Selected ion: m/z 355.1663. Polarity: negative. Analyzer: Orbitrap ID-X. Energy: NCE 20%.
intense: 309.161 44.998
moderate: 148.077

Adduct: [M+HCOO]-
Formula: C19H22N2O2
Fragments: 309.161 C19H21N2O2-, 148.077 C9H10NO-
Neutral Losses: CH2O2 (formic acid from the adduct) to 309.161
Smiles: Cc1cccc(CCNC(=O)N2CCc3ccc(O)cc3C2)c1
